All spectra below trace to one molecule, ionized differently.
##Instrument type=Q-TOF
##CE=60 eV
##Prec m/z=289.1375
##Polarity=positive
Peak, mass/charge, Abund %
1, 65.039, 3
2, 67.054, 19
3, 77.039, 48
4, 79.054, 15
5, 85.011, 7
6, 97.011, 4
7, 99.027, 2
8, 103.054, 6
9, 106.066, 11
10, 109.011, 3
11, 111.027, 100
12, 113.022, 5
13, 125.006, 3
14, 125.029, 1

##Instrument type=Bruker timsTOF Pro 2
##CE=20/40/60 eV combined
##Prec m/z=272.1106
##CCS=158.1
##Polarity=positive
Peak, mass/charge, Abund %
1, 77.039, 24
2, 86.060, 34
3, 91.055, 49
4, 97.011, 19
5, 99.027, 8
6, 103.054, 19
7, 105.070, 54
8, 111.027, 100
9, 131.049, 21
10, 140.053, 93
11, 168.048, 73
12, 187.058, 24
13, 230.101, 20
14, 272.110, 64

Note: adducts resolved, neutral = 288.1302 from 289.1375 as [M+H]+; 288.1299 from 272.1106 as [M+H-NH3]+.
Formula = C16H20N2OS
Fragments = from the [M+H-NH3]+ precursor, 168.048 C8H10NOS+, 140.053 C7H10NS+, 111.027 C6H7S+, 105.070 C8H9+, 91.055 C7H7+
Smiles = CN(CCc1cccs1)C(=O)CC(N)c1ccccc1
